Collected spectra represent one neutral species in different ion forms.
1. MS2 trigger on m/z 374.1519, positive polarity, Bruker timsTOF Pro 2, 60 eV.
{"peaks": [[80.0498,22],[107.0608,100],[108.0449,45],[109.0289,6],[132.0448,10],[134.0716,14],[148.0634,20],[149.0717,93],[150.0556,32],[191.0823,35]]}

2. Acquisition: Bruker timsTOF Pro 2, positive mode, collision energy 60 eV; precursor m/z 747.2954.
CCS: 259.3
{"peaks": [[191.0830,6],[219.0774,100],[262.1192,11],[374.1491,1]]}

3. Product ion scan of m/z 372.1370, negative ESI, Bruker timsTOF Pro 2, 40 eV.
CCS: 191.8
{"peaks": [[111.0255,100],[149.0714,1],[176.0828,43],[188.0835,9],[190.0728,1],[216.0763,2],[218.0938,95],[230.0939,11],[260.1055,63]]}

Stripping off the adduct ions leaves 373.1446 from 374.1519 as [M+H]+, 373.1441 from 747.2954 as [2M+H]+, 373.1443 from 372.1370 as [M-H]-.
1. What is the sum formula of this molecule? C19H20FN3O4
2. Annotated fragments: from the [M-H]- precursor, 230.0939 C12H12N3O2-; 218.0938 C11H12N3O2-; 176.0828 C9H10N3O-; 111.0255 C6H4FO-
3. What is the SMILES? CC(=O)Nc1cc(NC(C)=O)cc(C(=O)NCCOc2ccccc2F)c1
